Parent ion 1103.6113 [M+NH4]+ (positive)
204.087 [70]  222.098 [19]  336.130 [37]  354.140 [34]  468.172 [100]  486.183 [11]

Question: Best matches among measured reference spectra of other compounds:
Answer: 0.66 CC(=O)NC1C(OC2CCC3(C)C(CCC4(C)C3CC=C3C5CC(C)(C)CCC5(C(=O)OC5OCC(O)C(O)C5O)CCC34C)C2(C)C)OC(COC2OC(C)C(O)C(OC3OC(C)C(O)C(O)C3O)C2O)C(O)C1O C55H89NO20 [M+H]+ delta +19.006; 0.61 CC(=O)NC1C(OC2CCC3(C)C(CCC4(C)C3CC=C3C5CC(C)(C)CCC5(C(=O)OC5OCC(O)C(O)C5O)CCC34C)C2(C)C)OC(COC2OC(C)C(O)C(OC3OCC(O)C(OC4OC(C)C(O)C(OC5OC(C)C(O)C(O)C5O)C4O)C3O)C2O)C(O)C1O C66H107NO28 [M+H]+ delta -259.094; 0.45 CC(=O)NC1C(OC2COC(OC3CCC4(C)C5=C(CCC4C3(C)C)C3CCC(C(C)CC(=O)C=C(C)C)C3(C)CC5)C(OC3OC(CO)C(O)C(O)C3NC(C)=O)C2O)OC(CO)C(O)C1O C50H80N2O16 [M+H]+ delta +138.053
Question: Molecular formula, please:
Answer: C54H87NO21
Question: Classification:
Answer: Terpene glycosides
Question: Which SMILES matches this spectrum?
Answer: C1(COC2OCC(O)C(O)C2OC2OCC(O)C(O)C2O)OC(OC2CCC3(C)C(CCC4(C)C3CC=C3C5CC(C)(C)CCC5(C(=O)OC5OC(CO)C(O)C(O)C5O)CCC34C)C2(C)C)C(NC(C)=O)C(O)C1O
Question: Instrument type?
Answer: Orbitrap ID-X
Question: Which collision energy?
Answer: 15% (normalized)
